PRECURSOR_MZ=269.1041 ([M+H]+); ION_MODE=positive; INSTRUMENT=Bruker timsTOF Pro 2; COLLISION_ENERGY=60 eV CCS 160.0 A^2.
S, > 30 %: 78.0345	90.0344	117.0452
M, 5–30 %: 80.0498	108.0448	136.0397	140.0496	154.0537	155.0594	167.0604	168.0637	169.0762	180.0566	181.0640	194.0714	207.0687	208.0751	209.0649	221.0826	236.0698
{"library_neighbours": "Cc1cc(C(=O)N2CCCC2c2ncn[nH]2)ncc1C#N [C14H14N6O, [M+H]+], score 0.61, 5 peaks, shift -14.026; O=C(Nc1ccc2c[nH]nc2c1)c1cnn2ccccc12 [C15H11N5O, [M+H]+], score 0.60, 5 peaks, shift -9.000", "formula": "C14H12N4O2", "fragments": "236.0698 C13H8N4O+, 117.0452 C7H5N2+, 90.0344 C6H4N+, 80.0498 C5H6N+, 78.0345 C5H4N+", "smiles": "COc1ncccc1C(=O)Nc1cccc2[nH]cnc12", "name": "N-(1H-1,3-benzodiazol-4-yl)-2-methoxypyridine-3-carboxamide"}
